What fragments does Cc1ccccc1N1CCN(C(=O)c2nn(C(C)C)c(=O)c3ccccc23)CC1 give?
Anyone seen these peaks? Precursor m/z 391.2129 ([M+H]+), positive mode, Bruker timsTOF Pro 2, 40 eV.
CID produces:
above 30% of base peak: [130.0298 145.0407 173.0356 215.0824]
5-30%: [117.0458 242.0936 284.1404 306.1243 348.1721]
below 5%: [90.0344 102.0346 134.0976 175.1243 187.0875 191.0461 258.1243]
Ion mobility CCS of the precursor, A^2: 200.2
